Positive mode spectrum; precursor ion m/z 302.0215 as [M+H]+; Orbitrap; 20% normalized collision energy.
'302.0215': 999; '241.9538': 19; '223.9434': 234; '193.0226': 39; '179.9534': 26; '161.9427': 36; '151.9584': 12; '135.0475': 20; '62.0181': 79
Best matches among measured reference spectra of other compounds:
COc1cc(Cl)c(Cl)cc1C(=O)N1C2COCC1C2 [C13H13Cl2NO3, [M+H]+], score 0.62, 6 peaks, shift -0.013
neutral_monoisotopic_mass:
301.0144
Formula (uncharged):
C14H8FN3S2
Proposed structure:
Fc1ccc(-c2cn3nc(-c4cccs4)sc3n2)cc1
